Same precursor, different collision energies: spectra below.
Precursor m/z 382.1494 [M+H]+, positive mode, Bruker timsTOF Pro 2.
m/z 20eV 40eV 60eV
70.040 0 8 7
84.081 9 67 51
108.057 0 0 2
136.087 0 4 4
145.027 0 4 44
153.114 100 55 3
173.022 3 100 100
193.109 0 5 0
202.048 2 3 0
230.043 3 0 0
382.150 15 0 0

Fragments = 173.022 C8H4F3O+; 145.027 C7H4F3+; 84.081 C5H10N+
Formula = C17H18F3N5O2
Name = N-{2-oxo-2-[2-(1H-1,2,4-triazol-3-yl)piperidin-1-yl]ethyl}-4-(trifluoromethyl)benzamide
Smiles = O=C(NCC(=O)N1CCCCC1c1nc[nH]n1)c1ccc(C(F)(F)F)cc1
